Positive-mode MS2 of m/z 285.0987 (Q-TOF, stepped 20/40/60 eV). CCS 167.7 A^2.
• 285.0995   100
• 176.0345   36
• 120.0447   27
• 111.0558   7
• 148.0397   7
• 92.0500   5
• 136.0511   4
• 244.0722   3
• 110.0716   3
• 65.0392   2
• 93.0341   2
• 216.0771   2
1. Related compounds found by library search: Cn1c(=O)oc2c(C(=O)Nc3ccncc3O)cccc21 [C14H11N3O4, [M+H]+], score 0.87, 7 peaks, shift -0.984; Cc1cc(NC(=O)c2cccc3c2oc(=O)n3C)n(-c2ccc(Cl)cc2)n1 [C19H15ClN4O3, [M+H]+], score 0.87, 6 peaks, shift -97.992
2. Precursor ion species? [M+H]+
3. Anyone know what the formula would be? C14H12N4O3
4. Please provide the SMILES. Cc1ncc(NC(=O)c2cccc3c2oc(=O)n3C)cn1
